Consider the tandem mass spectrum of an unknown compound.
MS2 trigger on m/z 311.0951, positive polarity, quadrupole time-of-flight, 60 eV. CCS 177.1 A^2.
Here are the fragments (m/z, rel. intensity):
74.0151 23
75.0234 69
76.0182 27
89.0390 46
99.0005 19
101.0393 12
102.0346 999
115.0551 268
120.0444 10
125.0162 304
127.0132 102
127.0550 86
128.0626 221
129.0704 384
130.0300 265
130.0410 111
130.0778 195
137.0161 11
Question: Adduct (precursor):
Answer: [M+H]+
Question: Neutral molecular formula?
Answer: C18H15ClN2O
Question: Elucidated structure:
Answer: N#Cc1ccc(C(=O)N2CCCC2c2ccc(Cl)cc2)cc1
